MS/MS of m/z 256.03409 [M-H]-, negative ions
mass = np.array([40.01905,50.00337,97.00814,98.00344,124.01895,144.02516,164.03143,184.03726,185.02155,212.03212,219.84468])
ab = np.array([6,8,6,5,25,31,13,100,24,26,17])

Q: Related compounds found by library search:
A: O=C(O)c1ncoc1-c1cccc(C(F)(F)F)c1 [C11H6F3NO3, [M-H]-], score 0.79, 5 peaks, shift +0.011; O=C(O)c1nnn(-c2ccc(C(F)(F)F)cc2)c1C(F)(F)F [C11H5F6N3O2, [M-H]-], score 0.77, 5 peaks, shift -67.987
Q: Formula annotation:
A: C10H6F3N3O2
Q: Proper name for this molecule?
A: 1-[3-(trifluoromethyl)phenyl]-1H-1,2,3-triazole-4-carboxylic acid
Q: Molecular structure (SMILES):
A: O=C(O)c1cn(-c2cccc(C(F)(F)F)c2)nn1
Q: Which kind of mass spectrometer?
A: Orbitrap ID-X, MSn scans merged into one pseudo-MS2
Q: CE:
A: NCE 20/30/40/60 merged
